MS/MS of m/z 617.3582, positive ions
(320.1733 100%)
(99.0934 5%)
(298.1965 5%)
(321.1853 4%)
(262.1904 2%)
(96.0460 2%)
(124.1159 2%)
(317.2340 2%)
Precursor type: [2M+Na]+. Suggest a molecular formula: C18H23N3O. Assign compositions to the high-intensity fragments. 320.1733 C18H23N3NaO+, 99.0934 C5H11N2+. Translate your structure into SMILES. CN(C)C(=O)CN1CCC(c2ccnc3ccccc23)CC1. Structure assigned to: N,N-dimethyl-2-[4-(quinolin-4-yl)piperidin-1-yl]acetamide. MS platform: Bruker timsTOF Pro 2. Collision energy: 20/40/60 eV combined. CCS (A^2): 252.9.
